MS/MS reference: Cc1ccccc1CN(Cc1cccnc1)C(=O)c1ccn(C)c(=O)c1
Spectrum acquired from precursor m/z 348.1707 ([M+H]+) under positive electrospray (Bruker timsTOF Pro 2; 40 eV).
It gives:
> 105.071	1.00 "C8H9+"
> 94.066	0.45 "C6H8N+"
> 109.053	0.13 "C6H7NO+"
> 107.061	0.13 "C6H7N2+"
> 92.050	0.08 "C6H6N+"
> 255.114	0.08 "C15H15N2O2+"
> 242.093	0.08 "C13H12N3O2+"
> 93.058	0.08 "C6H7N+"
> 136.040	0.06 "C7H6NO2+"
> 244.108	0.05 "C13H14N3O2+"
> 348.170	0.05 "C21H22N3O2+"
> 79.054	0.05 "C6H7+"
